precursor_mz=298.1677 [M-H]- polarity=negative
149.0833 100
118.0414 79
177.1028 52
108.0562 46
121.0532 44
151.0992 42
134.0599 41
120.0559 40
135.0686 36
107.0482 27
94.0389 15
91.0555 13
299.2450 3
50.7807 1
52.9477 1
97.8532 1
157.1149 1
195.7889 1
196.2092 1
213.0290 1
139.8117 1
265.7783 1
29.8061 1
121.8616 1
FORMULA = C16H21N5O
PRECURSOR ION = C16H20N5O-
NAME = N-[(3-methylphenyl)methyl]-2-[2-(4H-1,2,4-triazol-3-yl)pyrrolidin-1-yl]acetamide
SMILES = Cc1cccc(CNC(=O)CN2CCCC2c2nnc[nH]2)c1
INSTRUMENT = Bruker timsTOF Pro 2
COLLISION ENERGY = 40 eV
CCS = 181.9
